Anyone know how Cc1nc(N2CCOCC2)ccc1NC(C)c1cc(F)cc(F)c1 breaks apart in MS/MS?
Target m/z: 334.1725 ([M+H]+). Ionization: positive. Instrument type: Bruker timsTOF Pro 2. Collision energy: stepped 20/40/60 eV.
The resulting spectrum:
106.054	3
107.061	2
108.069	2
134.073	2
135.080	13
136.088	3
147.081	5
148.088	17
162.103	2
192.114	3
193.122	38
334.175	100
